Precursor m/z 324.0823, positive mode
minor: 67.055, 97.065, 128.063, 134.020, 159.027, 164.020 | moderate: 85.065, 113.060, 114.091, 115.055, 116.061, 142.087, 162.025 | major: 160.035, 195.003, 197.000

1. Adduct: [M+H]+
2. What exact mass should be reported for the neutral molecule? 323.0747
3. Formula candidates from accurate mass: C16H18ClNO2S (+1.1 ppm), C22H10FNO (+1.2 ppm), C11H18FN3O3S2 (-7.2 ppm); 75 CHNOPSFCl formulas within 10 ppm
4. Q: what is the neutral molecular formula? C16H18ClNO2S
5. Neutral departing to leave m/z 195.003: C6H11NO2
6. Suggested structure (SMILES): c1c(Cl)ccc2sc(CNC(=O)C3CCOCC3)c(C)c12
7. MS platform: Bruker timsTOF Pro 2
8. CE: 20/40/60 eV combined
9. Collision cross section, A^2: 179.4
